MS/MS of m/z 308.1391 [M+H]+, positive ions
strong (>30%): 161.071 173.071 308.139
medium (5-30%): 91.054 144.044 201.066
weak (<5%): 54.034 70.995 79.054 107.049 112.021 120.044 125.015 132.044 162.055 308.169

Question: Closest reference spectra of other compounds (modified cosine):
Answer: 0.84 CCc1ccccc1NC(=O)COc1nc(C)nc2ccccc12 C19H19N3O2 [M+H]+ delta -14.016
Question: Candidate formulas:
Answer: C8H15F2N9O2 (+0.5 ppm), C18H17N3O2 (-0.8 ppm), C12H22ClF4NO (-2.5 ppm); 16 CHNOPSFCl formulas within 5 ppm
Question: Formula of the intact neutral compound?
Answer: C18H17N3O2
Question: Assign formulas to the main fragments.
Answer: 201.066 C11H9N2O2+, 173.071 C10H9N2O+, 161.071 C9H9N2O+, 144.044 C9H6NO+, 91.054 C7H7+
Question: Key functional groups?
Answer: amide; benzene ring; pyrimidine
Question: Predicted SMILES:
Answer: Cc1nc(OCC(=O)NCc2ccccc2)c2ccccc2n1
Question: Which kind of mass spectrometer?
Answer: Orbitrap ID-X
Question: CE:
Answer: NCE 20/45/60 merged
